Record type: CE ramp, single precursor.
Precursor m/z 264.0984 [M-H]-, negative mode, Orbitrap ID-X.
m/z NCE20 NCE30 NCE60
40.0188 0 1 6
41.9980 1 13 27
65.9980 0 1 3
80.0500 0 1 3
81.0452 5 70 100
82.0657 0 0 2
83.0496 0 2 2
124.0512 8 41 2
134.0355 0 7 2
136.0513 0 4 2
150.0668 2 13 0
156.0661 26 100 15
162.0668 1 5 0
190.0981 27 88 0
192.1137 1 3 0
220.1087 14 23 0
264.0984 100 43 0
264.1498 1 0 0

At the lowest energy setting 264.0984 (C12H14N3O4-) is the base peak; at the highest, 81.0452 (C4H5N2-) is.
{"fragments": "220.1087 C11H14N3O2-; 190.0981 C10H12N3O-; 156.0661 C7H10NO3-; 150.0668 C7H8N3O-; 124.0512 C5H6N3O-; 81.0452 C4H5N2-; 41.9980 CNO-", "formula": "C12H15N3O4", "smiles": "C(=O)(c1cn[nH]c1C)N1CC2COCC2(C(=O)O)C1"}
